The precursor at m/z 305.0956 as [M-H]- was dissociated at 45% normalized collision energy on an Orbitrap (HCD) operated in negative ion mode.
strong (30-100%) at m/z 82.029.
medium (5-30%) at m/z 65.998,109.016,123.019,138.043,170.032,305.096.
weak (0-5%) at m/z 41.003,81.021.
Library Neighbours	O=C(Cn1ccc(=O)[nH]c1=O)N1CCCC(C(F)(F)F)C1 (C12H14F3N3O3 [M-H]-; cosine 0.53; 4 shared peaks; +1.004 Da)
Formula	C15H18N2O3S
Smiles	s1cccc1C1(CNC(=O)c2cnoc2C)CCOCC1
